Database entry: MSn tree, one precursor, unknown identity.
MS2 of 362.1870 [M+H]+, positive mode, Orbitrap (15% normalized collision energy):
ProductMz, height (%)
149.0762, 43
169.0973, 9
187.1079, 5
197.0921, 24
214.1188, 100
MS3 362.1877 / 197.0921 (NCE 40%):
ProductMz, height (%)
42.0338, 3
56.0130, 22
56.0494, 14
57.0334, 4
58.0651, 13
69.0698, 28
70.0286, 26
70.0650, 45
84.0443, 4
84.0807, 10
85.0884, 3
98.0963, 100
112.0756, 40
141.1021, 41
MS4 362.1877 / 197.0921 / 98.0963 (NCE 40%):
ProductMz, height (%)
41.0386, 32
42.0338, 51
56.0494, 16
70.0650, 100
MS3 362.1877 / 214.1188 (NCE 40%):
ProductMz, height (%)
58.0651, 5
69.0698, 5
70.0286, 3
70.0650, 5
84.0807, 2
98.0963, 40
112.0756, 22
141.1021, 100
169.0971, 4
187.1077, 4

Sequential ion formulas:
C19H25FN3O3+, minus C10H12FN gives C9H13N2O3+, minus C3HNO3 gives C6H12N+
C19H25FN3O3+, minus C10H9F gives C9H16N3O3+
formula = C19H24FN3O3
smiles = CCC1(CC)NC(=O)N(CC(=O)NC2CCCc3ccc(F)cc32)C1=O
